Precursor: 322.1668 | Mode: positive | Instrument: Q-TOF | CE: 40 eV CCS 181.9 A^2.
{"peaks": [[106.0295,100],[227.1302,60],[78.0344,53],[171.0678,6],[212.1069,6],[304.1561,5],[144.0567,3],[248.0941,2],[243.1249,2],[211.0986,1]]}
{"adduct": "[M+H]+", "formula": "C18H19N5O", "smiles": "CC(C)(C)c1cc(NC(=O)c2cccnc2)n(-c2ccccn2)n1"}
